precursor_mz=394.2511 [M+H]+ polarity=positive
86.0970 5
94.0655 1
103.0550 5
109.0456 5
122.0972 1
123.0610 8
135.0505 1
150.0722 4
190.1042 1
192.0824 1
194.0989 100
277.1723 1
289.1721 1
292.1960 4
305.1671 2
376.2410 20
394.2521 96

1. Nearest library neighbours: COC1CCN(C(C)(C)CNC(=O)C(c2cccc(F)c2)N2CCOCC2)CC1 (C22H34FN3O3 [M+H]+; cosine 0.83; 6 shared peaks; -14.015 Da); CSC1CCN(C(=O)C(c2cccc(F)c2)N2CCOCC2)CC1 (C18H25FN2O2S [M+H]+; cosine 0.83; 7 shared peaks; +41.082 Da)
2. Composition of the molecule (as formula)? C21H32FN3O3
3. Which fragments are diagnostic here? 109.0456 = fluorobenzyl
4. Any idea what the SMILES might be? CC(C)N1CCC(O)(CNC(=O)C(c2ccccc2F)N2CCOCC2)CC1
5. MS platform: Bruker timsTOF Pro 2
6. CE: stepped 20/40/60 eV
7. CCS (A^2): 196.6
